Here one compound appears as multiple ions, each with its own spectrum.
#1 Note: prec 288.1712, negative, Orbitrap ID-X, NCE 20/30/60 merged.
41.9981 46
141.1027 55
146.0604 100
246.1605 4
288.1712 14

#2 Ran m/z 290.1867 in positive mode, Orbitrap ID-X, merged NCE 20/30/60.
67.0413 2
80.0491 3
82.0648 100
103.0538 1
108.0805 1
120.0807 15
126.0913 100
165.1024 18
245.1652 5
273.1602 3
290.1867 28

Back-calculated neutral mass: 289.1785 from 288.1712 as [M-H]-, 289.1794 from 290.1867 as [M+H]+.
{"formula": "C16H23N3O2", "fragments": "from the [M+H]+ precursor, 245.1652 C15H21N2O+, 165.1024 C9H13N2O+, 126.0913 C7H12NO+, 120.0807 C8H10N+, 82.0648 C5H8N+", "smiles": "NC(=O)C(Cc1ccccc1)NC(=O)CCC1CCNC1"}
